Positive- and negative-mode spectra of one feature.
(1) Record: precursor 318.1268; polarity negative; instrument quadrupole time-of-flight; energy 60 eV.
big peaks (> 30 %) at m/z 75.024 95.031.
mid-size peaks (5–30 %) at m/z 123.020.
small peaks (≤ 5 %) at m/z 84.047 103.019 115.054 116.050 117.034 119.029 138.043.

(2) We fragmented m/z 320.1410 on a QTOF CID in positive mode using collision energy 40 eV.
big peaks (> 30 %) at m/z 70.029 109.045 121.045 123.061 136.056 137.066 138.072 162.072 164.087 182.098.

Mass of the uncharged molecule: 319.1341 from 318.1268 as [M-H]-; 319.1337 from 320.1410 as [M+H]+.
What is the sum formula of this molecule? C16H18FN3O3
Label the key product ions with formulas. from the [M-H]- precursor, 123.020 C5H3N2O2-; 116.050 C8H6N-; 95.031 C6H4F-; 75.024 C6H3-
Assigned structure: Cc1noc(C)c1NC(=O)N1CCOC(c2ccccc2F)C1
